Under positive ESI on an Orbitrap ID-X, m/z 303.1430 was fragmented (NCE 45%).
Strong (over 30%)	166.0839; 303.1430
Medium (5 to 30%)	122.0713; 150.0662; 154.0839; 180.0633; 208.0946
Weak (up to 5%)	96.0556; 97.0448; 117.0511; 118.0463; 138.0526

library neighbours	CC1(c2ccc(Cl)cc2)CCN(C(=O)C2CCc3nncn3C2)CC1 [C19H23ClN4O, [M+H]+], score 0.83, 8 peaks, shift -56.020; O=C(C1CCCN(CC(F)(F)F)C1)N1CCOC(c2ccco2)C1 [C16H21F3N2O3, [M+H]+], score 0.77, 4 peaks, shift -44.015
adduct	[M+H]+
formula	C13H17F3N4O
fragments	208.0946 C9H13F3NO+, 180.0633 C7H9F3NO+, 166.0839 C7H11F3N+, 154.0839 C6H11F3N+, 150.0662 C7H8N3O+, 122.0713 C6H8N3+, 118.0463 C5H6F2N+, 96.0556 C4H6N3+
smiles	O=C(C1CCc2nncn2C1)N1CCC(C(F)(F)F)CC1
